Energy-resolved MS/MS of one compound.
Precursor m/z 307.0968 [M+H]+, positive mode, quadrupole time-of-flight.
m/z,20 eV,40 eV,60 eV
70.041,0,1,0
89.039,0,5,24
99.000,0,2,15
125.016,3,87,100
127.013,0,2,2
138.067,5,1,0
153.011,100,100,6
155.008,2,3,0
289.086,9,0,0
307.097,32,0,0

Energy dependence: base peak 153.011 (C8H6ClO+) at low CE -> 125.016 (C7H6Cl+) at high CE.
1. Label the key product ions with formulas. 153.011 C8H6ClO+; 125.016 C7H6Cl+; 89.039 C7H5+
2. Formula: C14H15ClN4O2
3. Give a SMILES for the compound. Cc1ccc(Cl)cc1C(=O)NC1CCOC1c1ncn[nH]1
4. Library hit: 5-chloro-2-methyl-N-[(2R,3S)-2-(1H-1,2,4-triazol-5-yl)oxolan-3-yl]benzamide
